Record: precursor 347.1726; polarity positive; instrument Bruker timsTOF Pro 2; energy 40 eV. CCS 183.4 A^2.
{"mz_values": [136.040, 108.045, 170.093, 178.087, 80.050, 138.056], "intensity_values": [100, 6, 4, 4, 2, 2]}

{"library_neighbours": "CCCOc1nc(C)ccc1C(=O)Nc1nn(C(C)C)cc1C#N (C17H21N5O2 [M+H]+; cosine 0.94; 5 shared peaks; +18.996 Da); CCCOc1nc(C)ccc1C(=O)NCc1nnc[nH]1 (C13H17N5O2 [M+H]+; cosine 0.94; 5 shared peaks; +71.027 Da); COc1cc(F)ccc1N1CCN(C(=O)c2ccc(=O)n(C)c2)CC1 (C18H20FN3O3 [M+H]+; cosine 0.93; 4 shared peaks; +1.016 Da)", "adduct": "[M+H]+", "formula": "C17H22N4O4", "groups": "amide; imide; urea; pyridine; piperidine", "smiles": "CCCOc1nc(C)ccc1C(=O)N1CCCC2(C1)NC(=O)NC2=O", "name": "7-(6-methyl-2-propoxypyridine-3-carbonyl)-1,3,7-triazaspiro[4.5]decane-2,4-dione"}
